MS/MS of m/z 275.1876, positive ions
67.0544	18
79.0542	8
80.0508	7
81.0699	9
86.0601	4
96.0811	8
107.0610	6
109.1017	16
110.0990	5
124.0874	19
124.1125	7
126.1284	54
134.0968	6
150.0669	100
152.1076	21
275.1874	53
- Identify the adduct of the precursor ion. [M+H]+
- Which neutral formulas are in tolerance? C13H27N2O2P (-2.5 ppm), C15H22N4O (+3.5 ppm), C14H26O5 (+8.4 ppm); 9 CHNOPSFCl formulas within 10 ppm
- What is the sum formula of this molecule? C15H22N4O
- Formula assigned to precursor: C15H23N4O+
- Peak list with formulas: 152.1076 C9H14NO+; 150.0669 C7H8N3O+; 126.1284 C8H16N+
- Any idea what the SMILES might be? Cc1cc(NC(=O)N2CCCC2C2CCC2)nnc1C
- Name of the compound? 2-cyclobutyl-N-(5,6-dimethylpyridazin-3-yl)pyrrolidine-1-carboxamide
- Instrument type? Bruker timsTOF Pro 2
- Collision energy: 20/40/60 eV combined
- Collision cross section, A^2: 168.0
